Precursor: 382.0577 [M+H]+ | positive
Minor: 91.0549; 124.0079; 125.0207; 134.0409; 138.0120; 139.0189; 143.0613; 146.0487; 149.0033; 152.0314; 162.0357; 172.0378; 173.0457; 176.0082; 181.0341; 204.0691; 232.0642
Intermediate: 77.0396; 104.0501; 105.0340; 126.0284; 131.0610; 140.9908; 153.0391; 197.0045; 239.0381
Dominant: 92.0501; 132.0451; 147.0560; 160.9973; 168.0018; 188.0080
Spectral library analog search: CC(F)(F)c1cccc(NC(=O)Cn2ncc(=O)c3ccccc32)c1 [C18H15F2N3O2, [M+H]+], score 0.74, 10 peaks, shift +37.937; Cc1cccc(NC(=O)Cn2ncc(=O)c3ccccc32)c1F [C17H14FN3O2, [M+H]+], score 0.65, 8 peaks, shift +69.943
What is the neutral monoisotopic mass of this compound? 381.0492
Write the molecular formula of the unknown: C17H11ClF3N3O2
Assign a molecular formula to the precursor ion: C17H12ClF3N3O2+
Fragmentation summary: 172.0378 C8H5F3N+
Structure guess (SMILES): O=C(Cn1ncc(=O)c2ccccc21)Nc1c(Cl)cccc1C(F)(F)F
MS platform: Bruker timsTOF Pro 2
Collision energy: 60 eV
Collision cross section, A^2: 179.9
